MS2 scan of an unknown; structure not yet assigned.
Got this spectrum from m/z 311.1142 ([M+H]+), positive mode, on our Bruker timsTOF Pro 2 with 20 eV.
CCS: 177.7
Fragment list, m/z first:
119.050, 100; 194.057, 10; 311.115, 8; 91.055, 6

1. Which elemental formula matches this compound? C16H14N4O3
2. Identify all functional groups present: amide; nitrile; benzene ring; pyrimidine
3. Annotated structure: Cc1ccccc1C(=O)N1CC(n2cc(C#N)c(=O)[nH]c2=O)C1
